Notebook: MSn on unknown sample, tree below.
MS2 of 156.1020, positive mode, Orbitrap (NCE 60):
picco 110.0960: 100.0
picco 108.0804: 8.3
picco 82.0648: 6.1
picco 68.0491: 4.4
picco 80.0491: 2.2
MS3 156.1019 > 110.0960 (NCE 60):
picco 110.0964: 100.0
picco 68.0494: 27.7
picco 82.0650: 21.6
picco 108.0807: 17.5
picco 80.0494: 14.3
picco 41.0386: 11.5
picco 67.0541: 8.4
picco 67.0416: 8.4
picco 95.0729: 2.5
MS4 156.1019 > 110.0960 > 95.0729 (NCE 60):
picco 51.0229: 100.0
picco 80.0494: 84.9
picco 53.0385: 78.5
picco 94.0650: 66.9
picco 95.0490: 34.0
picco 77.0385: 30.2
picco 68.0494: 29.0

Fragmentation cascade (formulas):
C8H14NO2+ -(CH2O2)-> C7H12N+ -(CH3)-> C6H9N+
- Which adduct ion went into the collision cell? [M+H]+
- Which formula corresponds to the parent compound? C8H13NO2
- Candidate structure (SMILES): O=C(O)C12CCCN1CCC2
